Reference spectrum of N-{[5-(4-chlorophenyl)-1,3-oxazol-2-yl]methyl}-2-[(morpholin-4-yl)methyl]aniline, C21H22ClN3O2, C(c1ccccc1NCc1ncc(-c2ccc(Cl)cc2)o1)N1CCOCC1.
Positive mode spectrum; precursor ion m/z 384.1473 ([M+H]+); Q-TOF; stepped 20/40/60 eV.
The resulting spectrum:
strong (>30%): 118.066 [C8H8N+] 180.022 [C9H7ClNO+] 297.080 [C17H14ClN2O+]
medium (5-30%): 91.055 [C7H7+] 117.058 [C8H7N+] 125.016 [C7H6Cl+]
weak (<5%): 129.058 [C9H7N+] 130.065 [C9H8N+] 137.016 152.027 [C8H7ClN+] 157.077 [C10H9N2+] 384.148 [C21H23ClN3O2+]
Collision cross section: 194.2
